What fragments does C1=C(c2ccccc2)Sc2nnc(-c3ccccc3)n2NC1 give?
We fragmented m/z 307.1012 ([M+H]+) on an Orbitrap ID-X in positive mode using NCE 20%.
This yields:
# BIG PEAKS [above 30% of base peak]
307.1012
# MID-SIZE PEAKS [5-30%]
130.0646
# SMALL PEAKS [below 5%]
290.0746; 205.0540; 115.0538
